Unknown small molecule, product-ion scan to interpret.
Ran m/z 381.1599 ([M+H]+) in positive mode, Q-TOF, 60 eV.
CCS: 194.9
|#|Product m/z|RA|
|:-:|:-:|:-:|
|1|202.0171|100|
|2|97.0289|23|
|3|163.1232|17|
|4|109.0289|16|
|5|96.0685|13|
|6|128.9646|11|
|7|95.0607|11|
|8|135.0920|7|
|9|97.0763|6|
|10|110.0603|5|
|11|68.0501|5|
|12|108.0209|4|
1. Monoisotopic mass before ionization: 380.1518
2. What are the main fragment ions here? 202.0171 C7H8NO4S+, 163.1232 C10H15N2+, 109.0289 C6H5O2+, 96.0685 C5H8N2+, 95.0607 C5H7N2+
3. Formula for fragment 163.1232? C10H15N2+
4. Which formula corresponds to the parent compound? C17H24N4O4S
5. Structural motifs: amide; sulfonamide; piperidine; furan; imidazole
6. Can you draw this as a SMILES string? CNS(=O)(=O)c1cc(C(=O)N2CCC(Cc3nccn3C)CC2)c(C)o1
7. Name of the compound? N,5-dimethyl-4-{4-[(1-methyl-1H-imidazol-2-yl)methyl]piperidine-1-carbonyl}furan-2-sulfonamide
